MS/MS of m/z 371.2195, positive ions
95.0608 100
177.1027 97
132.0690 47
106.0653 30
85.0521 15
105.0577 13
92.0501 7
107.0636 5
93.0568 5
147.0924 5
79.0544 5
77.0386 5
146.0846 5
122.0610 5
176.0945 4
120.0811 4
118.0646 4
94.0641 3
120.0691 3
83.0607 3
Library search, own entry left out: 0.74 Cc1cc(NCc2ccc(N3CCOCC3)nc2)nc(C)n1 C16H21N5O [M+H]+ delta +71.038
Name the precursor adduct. [M+H]+
Possible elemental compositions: C19H26N6O2 (+1.3 ppm), C11H30N8O4S (+3.1 ppm), C13H28F2N6O4 (-4.8 ppm), C14H26F4N6O (+4.9 ppm), C20H35O2PS (+7.3 ppm); 51 CHNOPSFCl formulas within 10 ppm
State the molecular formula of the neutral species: C19H26N6O2
Annotate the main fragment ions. 177.1027 C10H13N2O+; 147.0924 C9H11N2+; 132.0690 C8H8N2+; 105.0577 C7H7N+; 95.0608 C5H7N2+; 93.0568 C6H7N+; 92.0501 C6H6N+; 77.0386 C6H5+
Output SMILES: Cn1ccnc1CN(C(=O)NCc1ccc(N2CCOCC2)nc1)C1CC1
Instrument: Bruker timsTOF Pro 2
Which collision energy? 60 eV
CCS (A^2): 197.6
